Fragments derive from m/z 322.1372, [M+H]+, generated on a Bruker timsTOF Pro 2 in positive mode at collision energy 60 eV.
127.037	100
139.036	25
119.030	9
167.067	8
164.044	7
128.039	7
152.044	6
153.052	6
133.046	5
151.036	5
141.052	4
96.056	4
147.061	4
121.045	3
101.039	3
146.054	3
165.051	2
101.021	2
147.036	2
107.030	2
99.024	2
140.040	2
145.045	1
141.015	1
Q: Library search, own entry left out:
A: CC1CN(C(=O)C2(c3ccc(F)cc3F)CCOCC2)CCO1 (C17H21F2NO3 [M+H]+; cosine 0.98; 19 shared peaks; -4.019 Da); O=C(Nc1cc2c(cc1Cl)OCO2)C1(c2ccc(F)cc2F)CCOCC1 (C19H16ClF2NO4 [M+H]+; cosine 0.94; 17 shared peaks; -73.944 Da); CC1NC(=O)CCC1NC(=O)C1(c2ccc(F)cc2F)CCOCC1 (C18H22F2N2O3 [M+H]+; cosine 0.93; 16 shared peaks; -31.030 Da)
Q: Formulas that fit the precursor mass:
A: C11H20F5N3S (+0.4 ppm), C15H22ClF2NO2 (-2.5 ppm), C16H17F2N3O2 (+3.2 ppm), C10H19N5O7 (+4.6 ppm); 40 CHNOPSFCl formulas within 10 ppm
Q: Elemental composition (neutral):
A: C16H17F2N3O2
Q: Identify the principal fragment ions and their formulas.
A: 167.067 C10H9F2+, 153.052 C9H7F2+, 151.036 C9H5F2+, 141.052 C8H7F2+, 139.036 C8H5F2+, 127.037 C7H5F2+
Q: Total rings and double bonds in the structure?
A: 9
Q: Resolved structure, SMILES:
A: Cn1cc(NC(=O)C2(c3ccc(F)cc3F)CCOCC2)cn1
